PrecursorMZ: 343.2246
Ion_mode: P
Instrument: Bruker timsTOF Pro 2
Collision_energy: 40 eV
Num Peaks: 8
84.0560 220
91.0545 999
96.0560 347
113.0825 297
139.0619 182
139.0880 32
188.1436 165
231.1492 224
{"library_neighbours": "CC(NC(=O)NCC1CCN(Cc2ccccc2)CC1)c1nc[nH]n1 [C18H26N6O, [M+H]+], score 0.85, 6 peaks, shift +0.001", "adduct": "[M+H]+", "neutral_mass": "342.2168", "formula": "C18H26N6O", "smiles": "CC1CN(Cc2ccccc2)CCC1NC(=O)NCc1ncnn1C"}
